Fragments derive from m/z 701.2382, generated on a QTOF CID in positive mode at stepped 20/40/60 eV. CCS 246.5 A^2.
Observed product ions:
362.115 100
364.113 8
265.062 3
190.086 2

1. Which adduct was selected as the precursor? [2M+Na]+
2. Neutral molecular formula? C15H21N3O4S
3. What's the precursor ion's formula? C30H42N6NaO8S2+
4. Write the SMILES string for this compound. COC(=O)Cc1csc(NC(=O)C2CCCN2C(=O)C(C)C)n1
